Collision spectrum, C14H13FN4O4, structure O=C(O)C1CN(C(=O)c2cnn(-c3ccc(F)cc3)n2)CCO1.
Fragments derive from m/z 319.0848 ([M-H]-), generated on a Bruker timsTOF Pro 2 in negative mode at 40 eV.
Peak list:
110.042 75
115.031 7
135.037 100
162.047 24 C8H5FN3-
231.066 3
231.075 2
CCS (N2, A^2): 175.2
